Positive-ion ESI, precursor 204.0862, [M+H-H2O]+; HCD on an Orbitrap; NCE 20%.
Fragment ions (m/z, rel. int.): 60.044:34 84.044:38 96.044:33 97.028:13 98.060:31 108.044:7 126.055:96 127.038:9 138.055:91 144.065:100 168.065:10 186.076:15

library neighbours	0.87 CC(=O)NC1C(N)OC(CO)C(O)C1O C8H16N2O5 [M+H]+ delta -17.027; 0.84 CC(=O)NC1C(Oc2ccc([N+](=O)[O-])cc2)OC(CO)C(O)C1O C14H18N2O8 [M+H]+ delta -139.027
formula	C8H15NO6
fragments	186.076 C8H12NO4+, 144.065 C6H10NO3+, 138.055 C7H8NO2+, 126.055 C6H8NO2+, 98.060 C5H8NO+, 96.044 C5H6NO+, 84.044 C4H6NO+, 60.044 C2H6NO+
class	Organic oxygen compounds > Organooxygen compounds
np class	Carbohydrates > Aminosugars and aminoglycosides
smiles	C(=O)C(NC(C)=O)C(O)C(O)C(O)CO
reported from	Phaseolus vulgaris, Homo sapiens
